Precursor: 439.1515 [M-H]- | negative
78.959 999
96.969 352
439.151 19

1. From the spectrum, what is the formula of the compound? C21H29O8P
2. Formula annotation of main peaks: 96.969 H2O4P-, 78.959 O3P-
3. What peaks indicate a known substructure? 96.969 = dihydrogen phosphate; 78.959 = metaphosphate
4. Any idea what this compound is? Prednisolone phosphate
5. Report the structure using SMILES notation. CC12C=CC(=O)C=C1CCC1C2C(O)CC2(C)C1CCC2(O)C(=O)COP(=O)(O)O
6. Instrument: Orbitrap ID-X
7. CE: 45% (normalized)
